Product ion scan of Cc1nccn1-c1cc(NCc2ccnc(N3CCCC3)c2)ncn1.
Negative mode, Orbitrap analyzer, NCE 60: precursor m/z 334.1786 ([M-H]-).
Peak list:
50.0032	4 <C3N->
65.0141	22 <C3HN2->
81.0454	100 <C4H5N2->
106.0409	4 <C5H4N3->
158.0467	8 <C7H4N5->
159.0672	25 <C8H7N4->
172.0626	11 <C8H6N5->
334.1787	6 <C18H20N7->
